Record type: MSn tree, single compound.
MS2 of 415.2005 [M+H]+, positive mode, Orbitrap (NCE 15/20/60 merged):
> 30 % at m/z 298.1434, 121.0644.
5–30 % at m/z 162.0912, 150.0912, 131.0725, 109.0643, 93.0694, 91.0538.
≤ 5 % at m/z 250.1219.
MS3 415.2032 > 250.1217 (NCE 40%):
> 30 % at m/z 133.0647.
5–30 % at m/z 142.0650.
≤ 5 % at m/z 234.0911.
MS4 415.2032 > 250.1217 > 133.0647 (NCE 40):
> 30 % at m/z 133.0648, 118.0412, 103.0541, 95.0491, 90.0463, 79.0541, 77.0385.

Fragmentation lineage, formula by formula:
C26H27N2O3+ -(C9H11NO2)-> C17H16NO+ -(C8H7N)-> C9H9O+
Question: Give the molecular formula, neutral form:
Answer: C26H26N2O3
Question: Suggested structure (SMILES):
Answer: COc1ccc(C(CNC(=O)COc2cccc(C)c2)c2c[nH]c3ccccc23)cc1
